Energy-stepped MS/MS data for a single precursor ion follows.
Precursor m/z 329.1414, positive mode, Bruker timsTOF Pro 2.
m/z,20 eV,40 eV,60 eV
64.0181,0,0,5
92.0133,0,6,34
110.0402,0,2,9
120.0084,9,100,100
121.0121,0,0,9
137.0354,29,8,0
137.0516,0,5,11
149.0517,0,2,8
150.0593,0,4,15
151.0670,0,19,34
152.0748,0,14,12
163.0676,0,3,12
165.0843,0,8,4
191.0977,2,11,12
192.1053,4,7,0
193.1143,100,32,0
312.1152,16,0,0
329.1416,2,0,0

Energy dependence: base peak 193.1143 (C11H14FN2+) at low CE -> 120.0084 (C6H2NO2+) at high CE.
{"adduct": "[M+H]+", "fragments": "312.1152 C17H15FN3O2+; 193.1143 C11H14FN2+; 191.0977 C11H12FN2+; 163.0676 C9H8FN2+; 152.0748 C8H9FN2+; 151.0670 C8H8FN2+; 150.0593 C8H7FN2+; 137.0354 C6H5N2O2+", "formula": "C17H17FN4O2", "smiles": "c12ccc(F)cc1N(C(=O)c1ccc(C(N)=O)[nH]1)CCN2C1CC1"}
